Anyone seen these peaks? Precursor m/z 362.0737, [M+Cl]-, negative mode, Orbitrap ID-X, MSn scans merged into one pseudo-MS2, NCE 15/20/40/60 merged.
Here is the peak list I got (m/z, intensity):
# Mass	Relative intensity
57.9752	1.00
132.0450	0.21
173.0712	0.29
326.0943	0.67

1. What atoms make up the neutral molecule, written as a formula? C17H17N3O2S
2. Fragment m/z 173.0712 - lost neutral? C7H8ClNOS
3. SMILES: CC1=C(C(=O)Nc2ccccc2)C(c2ccc(C)o2)NC(=S)N1
